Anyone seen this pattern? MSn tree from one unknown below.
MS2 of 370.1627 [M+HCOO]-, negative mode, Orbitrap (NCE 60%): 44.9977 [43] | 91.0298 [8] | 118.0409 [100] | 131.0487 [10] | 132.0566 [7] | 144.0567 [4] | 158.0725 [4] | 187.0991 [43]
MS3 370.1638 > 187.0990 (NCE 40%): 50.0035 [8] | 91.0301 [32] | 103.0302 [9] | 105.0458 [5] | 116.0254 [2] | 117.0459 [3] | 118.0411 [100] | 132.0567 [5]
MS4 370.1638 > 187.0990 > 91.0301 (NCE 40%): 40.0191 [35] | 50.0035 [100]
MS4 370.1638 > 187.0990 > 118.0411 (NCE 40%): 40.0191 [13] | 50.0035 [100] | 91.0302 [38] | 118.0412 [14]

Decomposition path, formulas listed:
C17H20N7O3- -(C7H9N3O3)-> C10H11N4- -(C5H8N2)-> C5H3N2-
C17H20N7O3- -(C7H9N3O3)-> C10H11N4- -(C4H7N)-> C6H4N3-
Identify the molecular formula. C16H19N7O
Structure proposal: CCn1cc(NC(=O)N2CCN(c3ccc(C#N)cn3)CC2)cn1
